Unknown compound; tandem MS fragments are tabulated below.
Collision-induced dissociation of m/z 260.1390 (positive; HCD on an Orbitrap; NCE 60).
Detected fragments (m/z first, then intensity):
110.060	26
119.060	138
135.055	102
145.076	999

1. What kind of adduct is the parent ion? [M+H]+
2. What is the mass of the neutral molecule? 259.1321
3. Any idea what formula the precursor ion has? C14H18N3O2+
4. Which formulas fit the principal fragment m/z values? 145.076 C9H9N2+; 119.060 C7H7N2+
5. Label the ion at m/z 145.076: C9H9N2+
6. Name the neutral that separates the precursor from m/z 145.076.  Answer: C5H9NO2
7. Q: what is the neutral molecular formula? C14H17N3O2
8. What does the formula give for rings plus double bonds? 8
9. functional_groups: amide, pyridine, imidazole
10. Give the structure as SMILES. Cc1cccc2nc(CNC(=O)C3CCOC3)cn12
